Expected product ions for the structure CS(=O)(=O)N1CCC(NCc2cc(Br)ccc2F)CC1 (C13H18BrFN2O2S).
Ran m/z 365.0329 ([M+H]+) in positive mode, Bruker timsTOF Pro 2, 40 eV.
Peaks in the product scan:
INTENSE, above 30% of base peak:
186.956, 84.081, 162.059
MODERATE, 5-30%:
82.065, 108.012
FAINT, below 5%:
134.028, 83.073, 108.037
CCS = 232.3
